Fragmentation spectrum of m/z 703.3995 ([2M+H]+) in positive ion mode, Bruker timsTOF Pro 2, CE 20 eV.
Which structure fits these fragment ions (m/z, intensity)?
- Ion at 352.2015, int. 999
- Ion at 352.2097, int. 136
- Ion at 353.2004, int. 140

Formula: C21H25N3O2
Fragments: 352.2015 C21H26N3O2+
